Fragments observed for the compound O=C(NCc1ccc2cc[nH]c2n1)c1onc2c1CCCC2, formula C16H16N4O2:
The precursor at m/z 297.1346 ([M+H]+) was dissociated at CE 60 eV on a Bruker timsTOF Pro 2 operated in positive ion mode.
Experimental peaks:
77.039:33 78.034:4 104.050:88 105.045:21 131.061:100
Ion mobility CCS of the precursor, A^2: 174.2
